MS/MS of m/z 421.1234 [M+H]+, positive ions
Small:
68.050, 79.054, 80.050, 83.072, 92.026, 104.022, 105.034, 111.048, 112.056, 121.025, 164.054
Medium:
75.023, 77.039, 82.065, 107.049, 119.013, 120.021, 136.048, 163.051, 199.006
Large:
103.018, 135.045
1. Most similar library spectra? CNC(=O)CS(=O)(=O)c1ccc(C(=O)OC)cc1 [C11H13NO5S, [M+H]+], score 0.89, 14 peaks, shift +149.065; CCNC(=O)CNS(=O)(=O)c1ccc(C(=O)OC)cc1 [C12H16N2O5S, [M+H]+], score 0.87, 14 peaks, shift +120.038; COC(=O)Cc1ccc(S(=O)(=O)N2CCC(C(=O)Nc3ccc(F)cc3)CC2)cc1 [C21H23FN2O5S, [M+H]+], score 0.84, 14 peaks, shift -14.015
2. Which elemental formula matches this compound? C20H21FN2O5S
3. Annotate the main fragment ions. 135.045 C8H7O2+, 120.021 C7H4O2+, 103.018 C7H3O+, 82.065 C5H8N+, 75.023 C6H3+
4. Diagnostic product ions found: 77.039 = phenyl
5. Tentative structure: COC(=O)c1ccc(S(=O)(=O)N2CCC(C(=O)Nc3ccc(F)cc3)CC2)cc1
6. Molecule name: methyl 4-({4-[(4-fluorophenyl)carbamoyl]piperidin-1-yl}sulfonyl)benzoate
7. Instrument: Bruker timsTOF Pro 2
8. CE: 60 eV
9. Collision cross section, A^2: 198.0
